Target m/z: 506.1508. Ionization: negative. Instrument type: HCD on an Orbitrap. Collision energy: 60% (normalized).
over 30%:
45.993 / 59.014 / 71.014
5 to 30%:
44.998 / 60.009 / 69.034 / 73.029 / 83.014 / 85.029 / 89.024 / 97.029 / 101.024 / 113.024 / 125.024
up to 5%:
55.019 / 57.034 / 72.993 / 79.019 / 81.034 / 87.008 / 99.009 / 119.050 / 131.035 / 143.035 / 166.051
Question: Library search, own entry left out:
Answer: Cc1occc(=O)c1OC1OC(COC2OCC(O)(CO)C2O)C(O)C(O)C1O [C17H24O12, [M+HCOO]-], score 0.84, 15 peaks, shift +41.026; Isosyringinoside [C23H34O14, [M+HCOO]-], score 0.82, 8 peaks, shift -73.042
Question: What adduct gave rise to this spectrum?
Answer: [M+HCOO]-
Question: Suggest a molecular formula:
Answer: C19H27NO12
Question: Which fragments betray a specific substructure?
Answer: 59.014 = acetate or sugar cross-ring ion
Question: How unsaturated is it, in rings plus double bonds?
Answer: 7
Question: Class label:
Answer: Organooxygen compounds / Carbohydrates and carbohydrate conjugates
Question: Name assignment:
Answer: Thalictricoside
Question: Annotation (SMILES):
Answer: O=[N+]([O-])CCc1ccc(OC2OC(COC3OCC(O)C(O)C3O)C(O)C(O)C2O)cc1
Question: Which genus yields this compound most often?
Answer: Sagittaria
